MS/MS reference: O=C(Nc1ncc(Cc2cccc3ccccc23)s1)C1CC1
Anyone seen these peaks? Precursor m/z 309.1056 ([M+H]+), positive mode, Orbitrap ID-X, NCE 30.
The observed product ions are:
241.0795 → 1000 / 91.0539 → 310 / 309.1057 → 163 / 69.0331 → 60 / 291.0954 → 24
